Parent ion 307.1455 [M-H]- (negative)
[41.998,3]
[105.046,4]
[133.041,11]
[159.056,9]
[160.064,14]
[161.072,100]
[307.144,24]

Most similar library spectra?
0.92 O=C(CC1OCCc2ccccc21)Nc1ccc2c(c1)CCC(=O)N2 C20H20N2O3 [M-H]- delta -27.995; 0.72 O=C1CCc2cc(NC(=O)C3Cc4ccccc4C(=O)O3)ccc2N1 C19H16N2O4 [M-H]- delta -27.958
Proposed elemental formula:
C19H20N2O2
Which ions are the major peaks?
161.072 C9H9N2O-; 160.064 C9H8N2O-; 159.056 C9H7N2O-; 133.041 C7H5N2O-; 105.046 C6H5N2-; 41.998 CNO-
Marker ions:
41.998 = cyanate
Rings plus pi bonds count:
11
Proposed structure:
O=C(CCCc1ccccc1)Nc1ccc2c(c1)CCC(=O)N2
Instrument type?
Orbitrap ID-X, MSn scans merged into one pseudo-MS2
CE:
merged NCE 20/40/45/60
